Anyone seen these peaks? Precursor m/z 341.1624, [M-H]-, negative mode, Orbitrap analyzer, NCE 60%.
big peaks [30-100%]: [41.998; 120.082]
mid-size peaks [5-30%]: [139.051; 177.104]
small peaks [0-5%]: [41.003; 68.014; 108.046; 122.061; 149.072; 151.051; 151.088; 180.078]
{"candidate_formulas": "C9H24FN8O3P (+1.1 ppm), C18H22N4O3 (+1.4 ppm), C16H24F2N4S (+2.1 ppm), C10H26N6O5S (+3.3 ppm), C14H30O7S (-4.5 ppm); 22 CHNOPSFCl formulas within 5 ppm", "formula": "C18H22N4O3", "diagnostic_ions": "41.998 = cyanate", "smiles": "C1CN(CC(=O)Nc2cc(C)cc(C)c2)CC1c1cc(=O)[nH]c(=O)[nH]1"}
